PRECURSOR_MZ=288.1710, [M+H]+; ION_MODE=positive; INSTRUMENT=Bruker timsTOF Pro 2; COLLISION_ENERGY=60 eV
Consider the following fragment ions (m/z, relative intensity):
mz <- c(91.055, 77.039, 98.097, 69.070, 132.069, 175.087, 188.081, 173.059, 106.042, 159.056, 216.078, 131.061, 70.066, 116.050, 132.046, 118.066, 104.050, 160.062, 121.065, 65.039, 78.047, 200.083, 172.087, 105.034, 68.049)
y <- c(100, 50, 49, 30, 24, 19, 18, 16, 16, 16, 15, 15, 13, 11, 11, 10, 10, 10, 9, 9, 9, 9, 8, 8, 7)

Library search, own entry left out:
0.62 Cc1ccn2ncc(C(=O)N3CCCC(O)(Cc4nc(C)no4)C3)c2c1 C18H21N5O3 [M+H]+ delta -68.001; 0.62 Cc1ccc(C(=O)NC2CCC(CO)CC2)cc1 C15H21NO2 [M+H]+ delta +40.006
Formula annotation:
C16H21N3O2
What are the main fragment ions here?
132.069 C8H8N2+; 98.097 C6H12N+; 91.055 C7H7+; 77.039 C6H5+; 69.070 C5H9+
Proposed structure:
CCC1CCN1Cc1nc(-c2ccc(C)c(OC)c2)no1
